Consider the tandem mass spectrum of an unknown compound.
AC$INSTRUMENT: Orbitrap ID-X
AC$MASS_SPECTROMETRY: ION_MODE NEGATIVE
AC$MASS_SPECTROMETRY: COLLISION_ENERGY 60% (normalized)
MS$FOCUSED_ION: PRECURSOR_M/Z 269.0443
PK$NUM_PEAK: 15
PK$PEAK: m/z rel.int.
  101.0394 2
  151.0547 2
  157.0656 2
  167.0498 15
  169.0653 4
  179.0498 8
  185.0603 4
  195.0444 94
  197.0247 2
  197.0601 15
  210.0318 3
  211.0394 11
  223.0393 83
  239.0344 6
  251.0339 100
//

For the [M-H]- case the neutral comes to 269.0443 + 1.0073 = 270.0516 Da.
Searched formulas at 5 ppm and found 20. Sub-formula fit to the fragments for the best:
C7H14N2O7S -2.2 ppm, 79%
C7H11F5O5 -4.0 ppm, 87%
C15H10O5 -4.6 ppm, 99%
C7H11F5O5 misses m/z 197.0601; C15H10O5 gets it as C13H9O2-.
With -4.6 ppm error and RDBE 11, C15H10O5 fits the fragments better than the alternatives.
MS2 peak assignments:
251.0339 C15H7O4-, loss of water (H2O)
223.0393 C14H7O3-, loss of CH2O2
197.0601 C13H9O2-, loss of C2O3
195.0444 C13H7O2-, loss of C2H2O3
167.0498 C12H7O-, loss of C3H2O4
Where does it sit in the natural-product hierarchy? Polyketides > Polycyclic aromatic polyketides > Anthraquinones and anthrones
Identified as Lucidin (C15H10O5); SMILES: O=C1c2ccccc2C(=O)c2c1cc(O)c(CO)c2O
